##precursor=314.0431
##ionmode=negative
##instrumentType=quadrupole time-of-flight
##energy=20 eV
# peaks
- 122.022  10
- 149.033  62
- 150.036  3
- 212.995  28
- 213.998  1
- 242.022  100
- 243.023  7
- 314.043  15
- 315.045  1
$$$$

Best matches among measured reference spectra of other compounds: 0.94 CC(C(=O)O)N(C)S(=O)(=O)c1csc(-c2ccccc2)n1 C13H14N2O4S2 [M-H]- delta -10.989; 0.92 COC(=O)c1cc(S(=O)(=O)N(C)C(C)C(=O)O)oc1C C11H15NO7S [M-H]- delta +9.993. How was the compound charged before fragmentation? [M-H]-. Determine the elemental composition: C9H12F3N3O4S. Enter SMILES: FC(F)(F)c1cnn(C)c1S(=O)(=O)N(C)C(C)C(=O)O.
